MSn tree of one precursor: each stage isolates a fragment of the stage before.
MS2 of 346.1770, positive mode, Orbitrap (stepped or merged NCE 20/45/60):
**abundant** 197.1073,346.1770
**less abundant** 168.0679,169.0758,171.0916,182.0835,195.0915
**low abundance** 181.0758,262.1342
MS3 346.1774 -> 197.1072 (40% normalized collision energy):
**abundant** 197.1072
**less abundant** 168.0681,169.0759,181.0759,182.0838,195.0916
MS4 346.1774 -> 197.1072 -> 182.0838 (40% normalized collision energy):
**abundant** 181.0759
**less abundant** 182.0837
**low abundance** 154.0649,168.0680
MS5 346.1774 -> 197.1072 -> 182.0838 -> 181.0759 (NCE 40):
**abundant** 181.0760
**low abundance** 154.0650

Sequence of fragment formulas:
C19H20N7+ -(C6H7N5)-> C13H13N2+ -(CH3)-> C12H10N2+ -(H)-> C12H9N2+
{"adduct": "[M+H]+", "formula": "C19H19N7", "name": "2-(1-{5-methyl-[1,2,4]triazolo[1,5-a]pyrimidin-7-yl}piperidin-4-yl)-1,8-naphthyridine", "smiles": "Cc1cc(N2CCC(c3ccc4cccnc4n3)CC2)n2ncnc2n1"}
